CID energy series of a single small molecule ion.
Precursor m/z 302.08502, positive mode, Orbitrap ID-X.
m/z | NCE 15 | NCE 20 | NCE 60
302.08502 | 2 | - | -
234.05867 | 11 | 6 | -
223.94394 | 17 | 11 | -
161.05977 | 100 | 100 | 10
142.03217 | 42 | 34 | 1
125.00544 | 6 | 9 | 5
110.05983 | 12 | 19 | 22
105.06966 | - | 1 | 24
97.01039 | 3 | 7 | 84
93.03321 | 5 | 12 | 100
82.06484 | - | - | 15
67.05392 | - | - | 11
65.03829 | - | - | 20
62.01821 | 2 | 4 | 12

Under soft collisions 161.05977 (C10H9O2+) leads; under hard collisions 93.03321 (C6H5O+) leads.
Which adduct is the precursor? [M+H]+
Give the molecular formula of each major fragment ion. 234.05867 C12H12NO2S+; 161.05977 C10H9O2+; 142.03217 C6H8NOS+; 110.05983 C6H8NO+; 105.06966 C8H9+; 97.01039 C5H5S+; 93.03321 C6H5O+; 82.06484 C5H8N+
Candidate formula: C16H15NO3S
Best-matching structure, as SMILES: O=C(Cc1ccsc1)NCC(c1ccco1)c1ccco1
